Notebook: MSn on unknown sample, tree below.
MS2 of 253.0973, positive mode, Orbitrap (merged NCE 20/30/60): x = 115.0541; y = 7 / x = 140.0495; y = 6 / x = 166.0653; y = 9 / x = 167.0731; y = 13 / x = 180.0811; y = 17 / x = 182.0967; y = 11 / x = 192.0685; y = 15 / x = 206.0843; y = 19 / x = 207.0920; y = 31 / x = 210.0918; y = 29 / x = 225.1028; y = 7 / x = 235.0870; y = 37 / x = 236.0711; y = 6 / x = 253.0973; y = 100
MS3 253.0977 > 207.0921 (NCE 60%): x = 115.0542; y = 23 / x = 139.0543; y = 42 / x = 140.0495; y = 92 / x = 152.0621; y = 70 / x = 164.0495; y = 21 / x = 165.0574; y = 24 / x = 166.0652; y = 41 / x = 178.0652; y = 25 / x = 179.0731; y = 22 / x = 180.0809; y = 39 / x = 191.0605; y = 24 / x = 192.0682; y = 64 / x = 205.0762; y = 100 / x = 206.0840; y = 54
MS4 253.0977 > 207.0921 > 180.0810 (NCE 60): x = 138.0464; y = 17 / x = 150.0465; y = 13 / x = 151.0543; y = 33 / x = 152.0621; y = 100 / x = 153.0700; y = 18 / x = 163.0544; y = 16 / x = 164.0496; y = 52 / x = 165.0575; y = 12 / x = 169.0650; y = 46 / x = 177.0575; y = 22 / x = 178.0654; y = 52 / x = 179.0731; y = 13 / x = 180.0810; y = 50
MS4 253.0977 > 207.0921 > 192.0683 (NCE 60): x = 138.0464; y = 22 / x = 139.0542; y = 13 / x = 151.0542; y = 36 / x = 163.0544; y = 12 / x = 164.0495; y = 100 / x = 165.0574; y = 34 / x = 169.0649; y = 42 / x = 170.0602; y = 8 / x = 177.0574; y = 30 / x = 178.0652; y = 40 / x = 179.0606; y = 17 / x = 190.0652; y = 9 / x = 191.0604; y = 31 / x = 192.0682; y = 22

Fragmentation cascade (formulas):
C15H13N2O2+ -(CH2O2)-> C14H11N2+ -(CHN)-> C13H10N+
C15H13N2O2+ -(CH2O2)-> C14H11N2+ -(CH3)-> C13H8N2+
ADDUCT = [M+H]+
FORMULA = C15H12N2O2
SMILES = Cn1cccc1C=C1C(=O)NC(=O)c2ccccc21
